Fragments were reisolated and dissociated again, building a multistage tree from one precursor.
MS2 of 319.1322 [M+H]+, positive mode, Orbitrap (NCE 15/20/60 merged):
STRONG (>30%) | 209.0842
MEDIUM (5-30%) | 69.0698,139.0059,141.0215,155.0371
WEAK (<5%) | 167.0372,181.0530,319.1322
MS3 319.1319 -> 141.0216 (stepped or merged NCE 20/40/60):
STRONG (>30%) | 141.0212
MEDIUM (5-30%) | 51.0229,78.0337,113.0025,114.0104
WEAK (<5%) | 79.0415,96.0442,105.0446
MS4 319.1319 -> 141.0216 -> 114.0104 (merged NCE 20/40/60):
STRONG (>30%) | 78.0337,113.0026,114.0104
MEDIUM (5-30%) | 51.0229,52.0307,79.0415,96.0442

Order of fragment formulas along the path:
C16H20ClN4O+ -(C10H14N2O)-> C6H6ClN2+ -(CHN)-> C5H5ClN+
Q: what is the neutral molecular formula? C16H19ClN4O. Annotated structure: Cc1ccc(OCC2CCN(c3ccncc3Cl)CC2)nn1.
